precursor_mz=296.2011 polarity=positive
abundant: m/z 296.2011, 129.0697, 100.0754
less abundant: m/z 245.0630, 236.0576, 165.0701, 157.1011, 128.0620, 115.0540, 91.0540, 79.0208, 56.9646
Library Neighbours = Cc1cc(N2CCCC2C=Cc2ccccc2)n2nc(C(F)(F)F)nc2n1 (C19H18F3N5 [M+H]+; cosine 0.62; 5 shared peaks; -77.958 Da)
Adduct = [M+H-H2O]+
Neutral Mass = 313.2042
Candidate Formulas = C20H27NO2 (+0.7 ppm), C15H28ClN5 (+3.4 ppm), C15H27F4NO (+4.8 ppm); 9 CHNOPSFCl formulas within 5 ppm
Formula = C20H27NO2
Diagnostic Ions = 100.0754 = methylene-morpholinium
Smiles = OC(CC#CCN1CCOCC1)(c1ccccc1)C1CCCC1
Name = 1-cyclopentyl-5-(morpholin-4-yl)-1-phenylpent-3-yn-1-ol
Instrument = Orbitrap ID-X, MSn scans merged into one pseudo-MS2
Collision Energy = NCE 20/30/40/60 merged
